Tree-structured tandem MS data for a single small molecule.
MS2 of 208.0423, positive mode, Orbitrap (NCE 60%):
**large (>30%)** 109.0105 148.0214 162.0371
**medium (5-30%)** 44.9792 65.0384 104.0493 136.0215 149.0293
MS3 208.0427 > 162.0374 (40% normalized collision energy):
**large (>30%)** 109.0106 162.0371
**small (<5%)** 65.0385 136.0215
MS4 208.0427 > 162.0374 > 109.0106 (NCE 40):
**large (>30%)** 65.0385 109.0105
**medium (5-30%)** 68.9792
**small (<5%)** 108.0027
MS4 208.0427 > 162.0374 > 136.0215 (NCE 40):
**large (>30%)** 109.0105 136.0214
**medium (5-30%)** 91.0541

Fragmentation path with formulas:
C10H10NO2S+ -(CH2O2)-> C9H8NS+ -(C3H3N)-> C6H5S+
C10H10NO2S+ -(CH2O2)-> C9H8NS+ -(C2H2)-> C7H6NS+
ADDUCT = [M+H]+
FORMULA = C10H9NO2S
SMILES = O=C(O)CCc1nc2ccccc2s1
